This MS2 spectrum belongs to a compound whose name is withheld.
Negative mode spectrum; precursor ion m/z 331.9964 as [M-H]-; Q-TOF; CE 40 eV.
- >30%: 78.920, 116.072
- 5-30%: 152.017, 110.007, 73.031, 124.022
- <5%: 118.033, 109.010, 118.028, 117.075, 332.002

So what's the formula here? C12H16BrNO3S
What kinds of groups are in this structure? carboxylic acid, amide, thiophene, aryl bromide
In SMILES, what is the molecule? CC(C(=O)O)C(C)NC(=O)CCc1cc(Br)cs1
